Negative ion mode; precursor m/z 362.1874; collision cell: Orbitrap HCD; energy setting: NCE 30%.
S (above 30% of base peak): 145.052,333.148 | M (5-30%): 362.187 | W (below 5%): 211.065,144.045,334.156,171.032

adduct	[M-H]-
candidate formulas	C22H25N3O2 (0.0 ppm), C13H27FN7O2P (-0.3 ppm), C19H29ClF3N (+1.7 ppm), C14H29N5O4S (+1.8 ppm), C19H26FN3O3 (-3.1 ppm); 21 CHNOPSFCl formulas within 5 ppm
formula	C22H25N3O2
fragments	333.148 C20H19N3O2-
rdbe	12
smiles	C1CCC1(CNC(=O)Cc1c[nH]c2cccc(OCC)c12)c1ccccn1
